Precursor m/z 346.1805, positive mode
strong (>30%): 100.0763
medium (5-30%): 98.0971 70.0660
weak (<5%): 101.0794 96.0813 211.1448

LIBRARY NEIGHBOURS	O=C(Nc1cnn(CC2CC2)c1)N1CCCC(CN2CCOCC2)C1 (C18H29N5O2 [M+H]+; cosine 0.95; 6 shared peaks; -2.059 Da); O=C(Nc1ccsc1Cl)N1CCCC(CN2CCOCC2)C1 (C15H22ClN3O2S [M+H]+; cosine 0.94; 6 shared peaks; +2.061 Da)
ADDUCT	[M+H]+
FORMULA	C15H27N3O4S
PRECURSOR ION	C15H28N3O4S+
FRAGMENTS	100.0763 C5H10NO+; 98.0971 C6H12N+; 96.0813 C6H10N+; 70.0660 C4H8N+
SMILES	O=C(NC1CCS(=O)(=O)C1)N1CCCC(CN2CCOCC2)C1
NAME	(3R)-N-(1,1-dioxo-1lambda6-thiolan-3-yl)-3-[(morpholin-4-yl)methyl]piperidine-1-carboxamide
INSTRUMENT	Bruker timsTOF Pro 2
COLLISION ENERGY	60 eV
CCS	179.0
